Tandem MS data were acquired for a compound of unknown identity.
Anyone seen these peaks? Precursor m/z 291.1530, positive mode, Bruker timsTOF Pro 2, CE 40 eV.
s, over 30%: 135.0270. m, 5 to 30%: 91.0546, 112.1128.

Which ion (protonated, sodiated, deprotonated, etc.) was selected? [M+H]+
Formula: C16H22N2OS
Top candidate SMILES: CC(N)C1CCCN(C(=O)C2CSc3ccccc32)C1
